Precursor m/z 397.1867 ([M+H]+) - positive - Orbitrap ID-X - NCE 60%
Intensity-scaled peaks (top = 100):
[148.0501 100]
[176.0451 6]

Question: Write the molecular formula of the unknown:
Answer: C21H24N4O4
Question: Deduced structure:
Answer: COc1ccc(OC)c(NC(=O)Cn2c(=O)n(C3CCCC3)c3ncccc32)c1
Question: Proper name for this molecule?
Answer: 2-{3-CYCLOPENTYL-2-OXO-1H,2H,3H-IMIDAZO[4,5-B]PYRIDIN-1-YL}-N-(2,5-DIMETHOXYPHENYL)ACETAMIDE
